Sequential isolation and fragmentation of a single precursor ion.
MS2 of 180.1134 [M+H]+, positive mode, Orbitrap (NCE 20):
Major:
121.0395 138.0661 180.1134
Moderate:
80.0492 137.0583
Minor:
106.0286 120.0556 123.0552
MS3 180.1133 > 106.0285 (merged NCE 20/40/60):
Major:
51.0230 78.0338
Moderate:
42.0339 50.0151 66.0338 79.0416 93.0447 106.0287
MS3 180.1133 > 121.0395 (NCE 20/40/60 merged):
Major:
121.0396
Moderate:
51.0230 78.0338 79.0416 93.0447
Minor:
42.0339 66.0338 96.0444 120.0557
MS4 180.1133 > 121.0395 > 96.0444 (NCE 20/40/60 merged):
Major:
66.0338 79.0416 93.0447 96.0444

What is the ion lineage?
C9H14N3O+ -(C3H10N2)-> C6H4NO+
C9H14N3O+ -(C3H9N)-> C6H5N2O+
{"formula": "C9H13N3O", "class": "Pyridines and derivatives / Pyridinecarboxylic acids and derivatives", "name": "iproniazid", "smiles": "CC(C)NNC(=O)c1ccncc1"}
